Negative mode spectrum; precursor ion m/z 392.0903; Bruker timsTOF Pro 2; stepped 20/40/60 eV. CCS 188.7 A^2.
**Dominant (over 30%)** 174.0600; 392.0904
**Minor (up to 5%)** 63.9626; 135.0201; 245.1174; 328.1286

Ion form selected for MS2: [M-H]-. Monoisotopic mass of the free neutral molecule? 393.0970. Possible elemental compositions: C15H18F3N3O4S (+1.4 ppm), C14H29Cl2NO3S2 (+2.5 ppm), C14H23ClF3NO4S (-3.2 ppm), C14H16FN9S2 (+5.5 ppm); 160 CHNOPSFCl formulas within 10 ppm. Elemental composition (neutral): C15H18F3N3O4S. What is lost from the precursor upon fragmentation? O2S (sulfur dioxide) to 328.1286. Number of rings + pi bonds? 7. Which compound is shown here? 9,9-dioxo-N-[6-(2,2,2-trifluoroethoxy)pyridin-3-yl]-9lambda6-thia-3-azabicyclo[4.2.1]nonane-3-carboxamide. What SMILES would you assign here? O=C(Nc1ccc(OCC(F)(F)F)nc1)N1CCC2CCC(C1)S2(=O)=O.
